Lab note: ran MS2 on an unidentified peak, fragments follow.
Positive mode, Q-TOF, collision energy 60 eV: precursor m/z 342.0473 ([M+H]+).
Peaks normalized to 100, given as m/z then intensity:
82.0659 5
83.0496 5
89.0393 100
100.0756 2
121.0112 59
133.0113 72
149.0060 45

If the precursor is [M+H]+, then M = 342.0473 - 1.0073 = 341.0400 Da.
Accurate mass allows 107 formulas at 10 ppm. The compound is C14H15NO5S2 (+2.5 ppm, 8 rings plus double bonds).
The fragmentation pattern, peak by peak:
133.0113 C8H5S+, loss of C6H11NO5S
83.0496 C5H7O+, loss of C9H9NO4S2
82.0659 C5H8N+, loss of C9H8O5S2
ID: O=C(O)C(NS(=O)(=O)c1csc2ccccc12)C1CCOC1  FORMULA: C14H15NO5S2
